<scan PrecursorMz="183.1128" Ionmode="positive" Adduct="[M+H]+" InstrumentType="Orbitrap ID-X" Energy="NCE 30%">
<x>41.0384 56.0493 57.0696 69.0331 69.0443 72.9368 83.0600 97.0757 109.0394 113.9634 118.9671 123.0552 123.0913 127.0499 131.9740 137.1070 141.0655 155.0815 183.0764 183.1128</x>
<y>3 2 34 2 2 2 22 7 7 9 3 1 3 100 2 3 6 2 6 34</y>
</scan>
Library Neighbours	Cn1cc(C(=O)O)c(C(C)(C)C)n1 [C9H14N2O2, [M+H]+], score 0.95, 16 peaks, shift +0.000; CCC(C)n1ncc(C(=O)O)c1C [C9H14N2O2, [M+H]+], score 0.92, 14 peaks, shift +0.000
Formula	C9H14N2O2
Fragments	127.0499 C5H7N2O2+; 123.0913 C7H11N2+; 109.0394 C5H5N2O+; 83.0600 C4H7N2+; 57.0696 C4H9+
Neutral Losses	C4H8 (butene) to 127.0499
Rdbe	4
Smiles	Cn1nc(C(C)(C)C)cc1C(=O)O
